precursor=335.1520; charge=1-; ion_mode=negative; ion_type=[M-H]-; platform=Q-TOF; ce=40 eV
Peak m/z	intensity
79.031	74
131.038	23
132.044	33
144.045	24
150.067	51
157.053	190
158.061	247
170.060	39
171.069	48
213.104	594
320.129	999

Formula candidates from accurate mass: C11H22ClFN8O (+1.1 ppm), C19H20N4O2 (+1.9 ppm), C13H22F2N4O4 (-4.9 ppm), C15H26ClFN2O3 (-6.9 ppm), C14H18F2N8 (-8.8 ppm); 44 CHNOPSFCl formulas within 10 ppm
Deduce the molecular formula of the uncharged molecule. C19H20N4O2
Elucidated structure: COc1ccc2[nH]cc(C3CCN(C(=O)c4ccnnc4)CC3)c2c1
